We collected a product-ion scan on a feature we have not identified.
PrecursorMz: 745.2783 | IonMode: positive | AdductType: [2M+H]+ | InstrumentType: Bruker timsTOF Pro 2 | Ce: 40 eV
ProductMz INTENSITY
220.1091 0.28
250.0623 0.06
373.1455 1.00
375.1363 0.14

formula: C19H21ClN4O2
smiles: CN1C(=O)CCC(C(=O)Nc2cc3n(n2)CCC3)C1c1cccc(Cl)c1
name: 2-(3-chlorophenyl)-1-methyl-6-oxo-N-{4H,5H,6H-pyrrolo[1,2-b]pyrazol-2-yl}piperidine-3-carboxamide
